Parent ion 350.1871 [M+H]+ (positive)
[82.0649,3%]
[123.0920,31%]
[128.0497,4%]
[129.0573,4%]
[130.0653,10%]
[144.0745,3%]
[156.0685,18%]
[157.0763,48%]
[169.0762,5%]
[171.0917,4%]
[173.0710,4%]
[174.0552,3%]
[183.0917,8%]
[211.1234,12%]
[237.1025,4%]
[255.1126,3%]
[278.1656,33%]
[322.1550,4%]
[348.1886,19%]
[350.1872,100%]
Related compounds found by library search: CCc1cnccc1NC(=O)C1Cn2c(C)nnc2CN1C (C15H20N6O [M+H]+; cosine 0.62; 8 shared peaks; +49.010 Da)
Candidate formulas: C21H23N3O2 (+2.3 ppm), C13H27F4N3OS (-3.6 ppm), C18H27N3O2S (-7.4 ppm); 39 CHNOPSFCl formulas within 10 ppm
From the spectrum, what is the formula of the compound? C21H23N3O2
Peak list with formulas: 278.1656 C18H20N3+, 211.1234 C14H15N2+, 183.0917 C12H11N2+, 169.0762 C11H9N2+, 157.0763 C10H9N2+, 156.0685 C10H8N2+, 130.0653 C9H8N+, 123.0920 C7H11N2+
Detected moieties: ester, benzene ring, pyridine, piperidine
What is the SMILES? CCOC(=O)c1cnc2ccccc2c1N1CCC(n2cccc2)CC1
Instrument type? Bruker timsTOF Pro 2
CE: 20/40/60 eV combined
Collision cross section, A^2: 187.6
